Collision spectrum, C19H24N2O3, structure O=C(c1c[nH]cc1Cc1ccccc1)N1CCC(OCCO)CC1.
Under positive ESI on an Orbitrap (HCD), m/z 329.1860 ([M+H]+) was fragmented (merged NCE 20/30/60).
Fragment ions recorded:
tall (above 30% of base peak):
184.0757
medium (5-30%):
84.0805 / 129.0695 / 146.1175 / 166.0648 / 167.0727 / 183.0676 / 329.1858
short (below 5%):
56.0492 / 91.0539 / 156.0804 / 157.0644
